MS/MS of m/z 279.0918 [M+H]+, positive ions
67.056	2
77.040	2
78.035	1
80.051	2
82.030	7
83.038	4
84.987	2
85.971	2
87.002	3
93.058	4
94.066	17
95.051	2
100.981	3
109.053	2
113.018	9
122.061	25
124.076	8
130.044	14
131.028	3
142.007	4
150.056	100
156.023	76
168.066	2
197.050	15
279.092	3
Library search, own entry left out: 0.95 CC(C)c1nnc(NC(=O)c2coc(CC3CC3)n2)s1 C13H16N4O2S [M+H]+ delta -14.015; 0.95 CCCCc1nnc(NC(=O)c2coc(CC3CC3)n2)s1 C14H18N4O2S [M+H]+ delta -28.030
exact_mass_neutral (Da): 278.0837
So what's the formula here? C12H14N4O2S
Resolved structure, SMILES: CCc1nnc(NC(=O)c2coc(CC3CC3)n2)s1
Putative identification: 2-(cyclopropylmethyl)-N-(5-ethyl-1,3,4-thiadiazol-2-yl)-1,3-oxazole-4-carboxamide
MS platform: Bruker timsTOF Pro 2
Collision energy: 40 eV
CCS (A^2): 166.4
